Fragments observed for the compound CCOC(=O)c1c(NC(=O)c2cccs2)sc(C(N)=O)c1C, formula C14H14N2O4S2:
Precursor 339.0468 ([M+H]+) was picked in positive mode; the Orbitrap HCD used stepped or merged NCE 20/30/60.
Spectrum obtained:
110.9896(999)(C5H3OS+) 212.0375(63)(C9H10NO3S+) 249.9991(55)(C11H8NO2S2+) 275.9784(81)(C12H6NO3S2+) 293.0050(255)(C12H9N2O3S2+) 296.0410(29)(C13H14NO3S2+) 322.0200(90)(C14H12NO4S2+) 339.0462(167)(C14H15N2O4S2+)
